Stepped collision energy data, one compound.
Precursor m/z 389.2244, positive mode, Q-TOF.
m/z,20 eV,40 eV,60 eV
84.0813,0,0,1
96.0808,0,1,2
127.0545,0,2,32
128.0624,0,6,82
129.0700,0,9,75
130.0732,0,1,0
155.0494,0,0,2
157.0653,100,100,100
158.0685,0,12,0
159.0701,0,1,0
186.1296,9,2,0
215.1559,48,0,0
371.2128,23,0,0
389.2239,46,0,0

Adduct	[M+H]+
Formula	C22H29FN2O3
Smiles	CC(C)C(F)C(=O)NCC1(O)CCN(C(=O)c2ccc3c(c2)CCC=C3)CC1
